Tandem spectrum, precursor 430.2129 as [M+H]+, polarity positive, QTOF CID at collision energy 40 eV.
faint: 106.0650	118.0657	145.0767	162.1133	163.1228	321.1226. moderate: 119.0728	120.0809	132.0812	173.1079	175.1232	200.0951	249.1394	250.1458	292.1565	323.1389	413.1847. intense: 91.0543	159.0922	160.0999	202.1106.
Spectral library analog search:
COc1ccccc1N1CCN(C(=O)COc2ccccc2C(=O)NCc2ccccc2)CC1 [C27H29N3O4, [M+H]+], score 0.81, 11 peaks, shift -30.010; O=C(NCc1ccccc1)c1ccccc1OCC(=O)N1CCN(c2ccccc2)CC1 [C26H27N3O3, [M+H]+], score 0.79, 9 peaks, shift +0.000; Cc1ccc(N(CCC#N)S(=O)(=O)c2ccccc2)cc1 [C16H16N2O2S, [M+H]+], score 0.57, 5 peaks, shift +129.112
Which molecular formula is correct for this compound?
C26H27N3O3
Best-matching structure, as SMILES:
O=C(NCc1ccccc1)c1cccc(OCC(=O)N2CCN(c3ccccc3)CC2)c1
